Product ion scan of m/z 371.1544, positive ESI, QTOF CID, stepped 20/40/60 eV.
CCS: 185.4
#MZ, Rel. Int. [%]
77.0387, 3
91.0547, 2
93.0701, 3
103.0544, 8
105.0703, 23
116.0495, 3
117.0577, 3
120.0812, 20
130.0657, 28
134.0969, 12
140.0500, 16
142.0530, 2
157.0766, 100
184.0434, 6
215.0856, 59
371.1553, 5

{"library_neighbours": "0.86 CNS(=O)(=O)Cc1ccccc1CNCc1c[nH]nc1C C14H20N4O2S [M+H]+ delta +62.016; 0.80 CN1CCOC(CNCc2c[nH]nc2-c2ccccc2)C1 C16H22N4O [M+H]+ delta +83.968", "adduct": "[M+H]+", "neutral_mass": "370.1463", "formula": "C19H22N4O2S", "smiles": "CNS(=O)(=O)Cc1ccccc1CNCc1c[nH]nc1-c1ccccc1", "name": "N-methyl-1-[2-({[(3-phenyl-1H-pyrazol-4-yl)methyl]amino}methyl)phenyl]methanesulfonamide"}
